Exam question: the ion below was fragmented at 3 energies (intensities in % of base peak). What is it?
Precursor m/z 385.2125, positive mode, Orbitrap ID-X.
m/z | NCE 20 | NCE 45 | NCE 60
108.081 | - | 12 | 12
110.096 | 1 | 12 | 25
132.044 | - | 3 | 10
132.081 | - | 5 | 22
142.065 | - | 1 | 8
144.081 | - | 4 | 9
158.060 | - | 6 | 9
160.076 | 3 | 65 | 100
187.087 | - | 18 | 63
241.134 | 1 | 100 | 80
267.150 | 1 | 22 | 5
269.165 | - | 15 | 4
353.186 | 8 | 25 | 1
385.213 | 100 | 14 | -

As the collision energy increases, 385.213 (C22H29N2O4+) gives way to 160.076 (C10H10NO+) as the dominant ion.
ADDUCT: [M+H]+
FORMULA: C22H28N2O4
CLASS: Indolizidines
SMILES: CCC1CN2CCC3(C(=O)Nc4ccccc43)C2CC1C(=COC)C(=O)OC
